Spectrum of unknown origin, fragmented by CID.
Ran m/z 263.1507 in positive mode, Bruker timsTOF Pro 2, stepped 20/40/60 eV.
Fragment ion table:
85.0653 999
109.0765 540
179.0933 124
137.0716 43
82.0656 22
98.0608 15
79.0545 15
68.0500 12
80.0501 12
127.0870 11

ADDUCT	[M+H]+
FORMULA	C13H18N4O2
GROUPS	methoxy; pyrazole
SMILES	COC1(c2noc(Cn3nc(C)cc3C)n2)CCC1
NAME	5-[(3,5-dimethyl-1H-pyrazol-1-yl)methyl]-3-(1-methoxycyclobutyl)-1,2,4-oxadiazole
